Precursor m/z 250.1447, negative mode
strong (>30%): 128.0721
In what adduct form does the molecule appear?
[M-H]-
Write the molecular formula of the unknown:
C14H21NO3
RDBE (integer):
5
Enter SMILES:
C(C(=O)N1CCCC(C(=O)O)C1)C1=CCCCC1
MS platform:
Bruker timsTOF Pro 2
CE:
40 eV
Collision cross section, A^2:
164.9
